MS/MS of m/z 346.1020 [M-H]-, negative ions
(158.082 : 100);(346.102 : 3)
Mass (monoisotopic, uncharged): 347.1093. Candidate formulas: C14H16F3N3O4 (0.0 ppm), C12H18F5N3OS (+0.6 ppm), C15H20F2NO4P (-1.5 ppm), C11H17F4N3O5 (-3.3 ppm), C15H12F3N7 (-3.9 ppm); 40 CHNOPSFCl formulas within 5 ppm. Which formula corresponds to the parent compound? C14H16F3N3O4. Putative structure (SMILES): COCC1(C(=O)O)CCN(C(=O)Nc2ccc(C(F)(F)F)nc2)C1. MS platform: Orbitrap ID-X. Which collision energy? 15% (normalized).
